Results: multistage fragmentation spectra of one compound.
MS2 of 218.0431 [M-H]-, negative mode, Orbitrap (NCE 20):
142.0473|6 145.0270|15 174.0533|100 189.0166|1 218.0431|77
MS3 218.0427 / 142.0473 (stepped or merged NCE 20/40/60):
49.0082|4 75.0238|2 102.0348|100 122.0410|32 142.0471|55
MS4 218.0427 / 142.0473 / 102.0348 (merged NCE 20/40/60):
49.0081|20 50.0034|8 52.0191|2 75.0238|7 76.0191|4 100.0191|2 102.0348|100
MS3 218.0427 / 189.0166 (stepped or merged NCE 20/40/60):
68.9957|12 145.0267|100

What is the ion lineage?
C9H7F3NO2-, minus C2HFO2 gives C7H6F2N-, minus F2H2 gives C7H4N-
C9H7F3NO2-, minus CH3N gives C8H4F3O2-
Q: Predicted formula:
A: C9H8F3NO2
Q: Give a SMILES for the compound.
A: OC(=O)CNc1cccc(C(F)(F)F)c1
